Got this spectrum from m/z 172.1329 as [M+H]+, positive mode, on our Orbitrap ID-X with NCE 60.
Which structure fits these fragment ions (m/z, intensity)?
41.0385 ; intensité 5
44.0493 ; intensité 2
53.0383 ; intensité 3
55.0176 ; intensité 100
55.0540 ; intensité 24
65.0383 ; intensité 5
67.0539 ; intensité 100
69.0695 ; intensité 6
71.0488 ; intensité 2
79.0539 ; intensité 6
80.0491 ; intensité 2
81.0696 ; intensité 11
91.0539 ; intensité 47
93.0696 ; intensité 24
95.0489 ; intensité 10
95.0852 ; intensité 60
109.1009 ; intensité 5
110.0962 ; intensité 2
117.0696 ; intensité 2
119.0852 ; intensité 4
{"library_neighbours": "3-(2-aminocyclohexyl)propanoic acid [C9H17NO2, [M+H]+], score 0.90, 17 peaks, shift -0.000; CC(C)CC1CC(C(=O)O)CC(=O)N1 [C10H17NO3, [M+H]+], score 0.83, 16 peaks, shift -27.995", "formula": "C9H17NO2", "fragments": "95.0852 C7H11+, 95.0489 C6H7O+, 93.0696 C7H9+, 81.0696 C6H9+, 69.0695 C5H9+, 67.0539 C5H7+, 55.0540 C4H7+, 55.0176 C3H3O+", "smiles": "NCC1(CC(=O)O)CCCCC1", "name": "gabapentin"}
